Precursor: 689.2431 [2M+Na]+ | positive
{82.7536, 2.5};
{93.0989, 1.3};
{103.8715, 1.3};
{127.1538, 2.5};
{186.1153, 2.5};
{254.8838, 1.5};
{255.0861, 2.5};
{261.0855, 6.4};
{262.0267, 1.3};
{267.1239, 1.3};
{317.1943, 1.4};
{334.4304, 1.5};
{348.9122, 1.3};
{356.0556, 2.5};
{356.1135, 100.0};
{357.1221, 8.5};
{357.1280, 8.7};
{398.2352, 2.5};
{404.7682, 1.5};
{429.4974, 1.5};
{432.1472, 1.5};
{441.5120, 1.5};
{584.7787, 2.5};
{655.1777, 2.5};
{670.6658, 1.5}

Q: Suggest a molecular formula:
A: C15H19N5O2S
Q: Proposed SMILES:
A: CN(C)C(=O)C1CCCN1C(=O)c1csc(-c2cnn(C)c2)n1
Q: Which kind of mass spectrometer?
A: Bruker timsTOF Pro 2
Q: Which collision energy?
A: 40 eV
Q: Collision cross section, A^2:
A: 231.2
